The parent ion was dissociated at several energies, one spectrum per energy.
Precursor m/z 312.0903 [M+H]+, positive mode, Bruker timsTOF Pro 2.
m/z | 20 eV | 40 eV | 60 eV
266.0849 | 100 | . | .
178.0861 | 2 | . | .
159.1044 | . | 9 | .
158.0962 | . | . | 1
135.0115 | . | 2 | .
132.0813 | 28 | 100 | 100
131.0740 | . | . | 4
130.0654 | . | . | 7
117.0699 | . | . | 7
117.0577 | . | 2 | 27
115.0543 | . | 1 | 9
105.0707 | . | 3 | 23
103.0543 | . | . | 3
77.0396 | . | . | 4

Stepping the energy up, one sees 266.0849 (C13H16NO3S+) lose its lead to 132.0813 (C9H10N+).
MS2 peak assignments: 266.0849 C13H16NO3S+; 132.0813 C9H10N+; 117.0577 C8H7N+; 105.0707 C8H9+. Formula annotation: C14H17NO5S. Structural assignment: CC(C(=O)N1CCc2ccccc2C1C(=O)O)S(C)(=O)=O.
